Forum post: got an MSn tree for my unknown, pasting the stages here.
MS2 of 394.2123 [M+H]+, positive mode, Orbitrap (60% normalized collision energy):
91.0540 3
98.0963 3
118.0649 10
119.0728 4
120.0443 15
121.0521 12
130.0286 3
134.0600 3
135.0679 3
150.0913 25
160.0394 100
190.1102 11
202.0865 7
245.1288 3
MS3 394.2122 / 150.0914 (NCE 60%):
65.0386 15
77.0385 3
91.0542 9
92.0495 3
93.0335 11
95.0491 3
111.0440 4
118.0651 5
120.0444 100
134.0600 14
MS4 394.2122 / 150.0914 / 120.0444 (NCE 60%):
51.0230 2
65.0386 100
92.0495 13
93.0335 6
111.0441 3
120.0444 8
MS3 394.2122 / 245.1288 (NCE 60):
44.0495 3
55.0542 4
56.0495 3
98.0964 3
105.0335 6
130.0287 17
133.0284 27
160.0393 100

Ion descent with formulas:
C23H28N3O3+, minus C14H16N2O2 gives C9H12NO+, minus C2H6 gives C7H6NO+
C23H28N3O3+, minus C9H11NO gives C14H17N2O2+
FORMULA	C23H27N3O3
CLASS	Organoheterocyclic compounds > Diazinanes > Piperazines
SMILES	COc1ccccc1N1CCN(CCCCN2C(=O)c3ccccc3C2=O)CC1
